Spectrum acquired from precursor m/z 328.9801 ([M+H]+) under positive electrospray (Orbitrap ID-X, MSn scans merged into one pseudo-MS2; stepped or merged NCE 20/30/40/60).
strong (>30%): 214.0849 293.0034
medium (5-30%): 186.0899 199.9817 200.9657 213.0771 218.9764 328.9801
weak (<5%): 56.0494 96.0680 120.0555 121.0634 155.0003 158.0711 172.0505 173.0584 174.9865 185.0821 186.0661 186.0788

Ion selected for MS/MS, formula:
C11H11BrClN4O+
Formula:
C11H10BrClN4O
Functional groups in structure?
amide, pyridine, pyrazole, aryl chloride, aryl bromide
Chemical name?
4-bromo-N-(2-chloro-3-pyridinyl)-1,5-dimethyl-1H-pyrazole-3-carboxamide
Assigned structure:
Cc1c(Br)c(C(=O)Nc2cccnc2Cl)nn1C
